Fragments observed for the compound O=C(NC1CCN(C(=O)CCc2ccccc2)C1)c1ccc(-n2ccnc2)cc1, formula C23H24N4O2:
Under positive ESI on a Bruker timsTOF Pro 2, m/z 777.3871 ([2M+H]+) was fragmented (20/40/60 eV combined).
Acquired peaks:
large (above 30% of base peak): 389.1960 [C23H25N4O2+]. medium (5-30%): 171.0546 [C10H7N2O+], 259.1431. small (below 5%): 257.1328.
